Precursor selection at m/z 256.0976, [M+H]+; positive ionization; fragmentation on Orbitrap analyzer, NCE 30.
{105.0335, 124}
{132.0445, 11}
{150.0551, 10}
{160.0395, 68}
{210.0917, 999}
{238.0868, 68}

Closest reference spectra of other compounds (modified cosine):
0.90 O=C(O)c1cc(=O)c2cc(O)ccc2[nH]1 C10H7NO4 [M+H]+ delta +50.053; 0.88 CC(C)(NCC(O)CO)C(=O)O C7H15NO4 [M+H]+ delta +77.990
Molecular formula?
C15H13NO3
Fragmentation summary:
238.0868 C15H12NO2+; 210.0917 C14H12NO+; 160.0395 C9H6NO2+; 105.0335 C7H5O+
Class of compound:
Benzophenones
Identify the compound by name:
Amfenac
Elucidated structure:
Nc1c(CC(=O)O)cccc1C(=O)c1ccccc1
